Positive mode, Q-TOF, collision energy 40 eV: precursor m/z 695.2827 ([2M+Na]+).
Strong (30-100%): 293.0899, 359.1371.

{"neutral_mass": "336.1474", "formula": "C20H20N2O3", "fragments": "359.1371 C20H20N2NaO3+; 293.0899 C15H14N2NaO3+", "smiles": "C1=CC2CC1C1C(=O)N(CC(=O)NCC3Cc4ccccc43)C(=O)C21"}
